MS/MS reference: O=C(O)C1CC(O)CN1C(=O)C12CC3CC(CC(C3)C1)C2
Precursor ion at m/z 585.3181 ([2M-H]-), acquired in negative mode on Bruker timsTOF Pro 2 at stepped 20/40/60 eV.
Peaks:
**MAJOR [above 30% of base peak]** 292.156
**MODERATE [5-30%]** 220.135
**MINOR [below 5%]** 192.139
